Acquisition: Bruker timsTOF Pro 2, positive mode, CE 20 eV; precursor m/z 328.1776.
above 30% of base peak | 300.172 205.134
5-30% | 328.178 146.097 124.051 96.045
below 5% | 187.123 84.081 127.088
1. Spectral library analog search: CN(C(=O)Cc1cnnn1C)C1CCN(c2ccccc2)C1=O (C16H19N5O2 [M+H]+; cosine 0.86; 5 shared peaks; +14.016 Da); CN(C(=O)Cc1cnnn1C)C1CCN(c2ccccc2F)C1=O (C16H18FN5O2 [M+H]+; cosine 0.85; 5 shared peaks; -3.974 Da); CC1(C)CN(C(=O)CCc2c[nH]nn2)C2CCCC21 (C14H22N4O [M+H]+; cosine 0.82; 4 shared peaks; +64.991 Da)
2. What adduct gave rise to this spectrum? [M+H]+
3. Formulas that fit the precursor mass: C14H22FN5O3 (-1.1 ppm), C17H21N5O2 (+2.4 ppm), C15H26N3O3P (-2.6 ppm), C9H25N7O4S (+4.4 ppm), C10H26FN7S2 (+8.6 ppm); 31 CHNOPSFCl formulas within 10 ppm
4. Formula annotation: C17H21N5O2
5. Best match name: N-methyl-2-(1-methyl-1H-1,2,3-triazol-5-yl)-N-(2-oxo-1-phenylpiperidin-3-yl)acetamide
6. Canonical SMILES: O=C1C(N(C)C(=O)Cc2cnnn2C)CCCN1c1ccccc1
